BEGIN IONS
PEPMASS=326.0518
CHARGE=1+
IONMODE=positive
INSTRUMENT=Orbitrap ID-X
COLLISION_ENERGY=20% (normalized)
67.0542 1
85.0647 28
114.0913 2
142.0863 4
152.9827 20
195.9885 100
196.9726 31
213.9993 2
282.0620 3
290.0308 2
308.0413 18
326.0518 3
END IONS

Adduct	[M+H]+
Neutral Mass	325.0442
Formula	C14H15NO4S2
Fragments	196.9726 C8H5O2S2+; 195.9885 C8H6NOS2+; 85.0647 C5H9O+
Smiles	c1cc2sc(C(=O)O)c(CNC(=O)C3CCCCO3)c2s1
